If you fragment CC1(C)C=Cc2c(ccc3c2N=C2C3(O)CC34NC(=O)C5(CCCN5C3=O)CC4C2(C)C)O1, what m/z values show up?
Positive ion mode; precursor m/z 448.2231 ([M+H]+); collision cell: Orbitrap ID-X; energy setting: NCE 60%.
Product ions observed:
137.0711 | 0.27 = C7H9N2O+ / 152.0582 | 0.43 = C7H8N2O2+ / 165.0662 | 1.00 = C8H9N2O2+ / 196.0761 | 0.57 = C13H10NO+ / 199.0632 | 0.63 = C12H9NO2+ / 200.0710 | 0.31 = C12H10NO2+ / 212.0712 | 0.51 = C13H10NO2+ / 214.0869 | 0.66 = C13H12NO2+ / 329.1290 | 0.21 = C21H17N2O2+ / 357.1603 | 0.46 = C23H21N2O2+ / 385.1921 | 0.25 = C25H25N2O2+ / 400.1663 | 0.23 = C24H22N3O3+
